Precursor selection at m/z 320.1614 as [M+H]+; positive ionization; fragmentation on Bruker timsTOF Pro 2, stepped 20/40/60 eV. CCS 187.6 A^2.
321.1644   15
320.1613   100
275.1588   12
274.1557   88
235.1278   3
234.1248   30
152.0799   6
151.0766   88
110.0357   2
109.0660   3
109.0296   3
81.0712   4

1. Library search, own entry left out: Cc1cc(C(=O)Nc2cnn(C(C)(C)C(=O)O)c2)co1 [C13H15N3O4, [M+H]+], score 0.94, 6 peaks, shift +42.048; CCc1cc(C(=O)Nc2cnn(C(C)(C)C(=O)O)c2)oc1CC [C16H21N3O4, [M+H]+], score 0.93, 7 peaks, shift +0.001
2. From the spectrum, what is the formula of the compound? C16H21N3O4
3. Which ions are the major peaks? 274.1557 C15H20N3O2+; 234.1248 C12H16N3O2+; 151.0766 C9H11O2+; 81.0712 C6H9+
4. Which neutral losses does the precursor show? CH2O2 (formic acid (or H2O + CO)) to 274.1557
5. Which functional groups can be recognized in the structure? carboxylic acid, amide, furan, pyrazole
6. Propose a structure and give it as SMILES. Cc1oc(C(C)C)cc1C(=O)Nc1cnn(C(C)(C)C(=O)O)c1
